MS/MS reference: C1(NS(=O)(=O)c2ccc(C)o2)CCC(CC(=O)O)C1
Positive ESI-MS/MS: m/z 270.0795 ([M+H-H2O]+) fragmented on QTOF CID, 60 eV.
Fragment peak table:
strong (>30%): 97.030
medium (5-30%): 69.034 78.035 79.055 81.034 82.041 91.055 126.092
weak (<5%): 65.038 67.056 80.050
Ion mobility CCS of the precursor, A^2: 160.4
